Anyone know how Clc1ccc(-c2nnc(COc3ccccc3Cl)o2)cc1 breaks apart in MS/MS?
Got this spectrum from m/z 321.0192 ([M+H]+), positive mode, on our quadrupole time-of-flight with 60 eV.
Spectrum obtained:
s [30-100%] at m/z 111.000 [C6H4Cl+]	125.003	137.016	138.995 [C7H4ClO+]	152.014.
m [5-30%] at m/z 75.023 [C6H3+]	90.034	101.039	102.046.
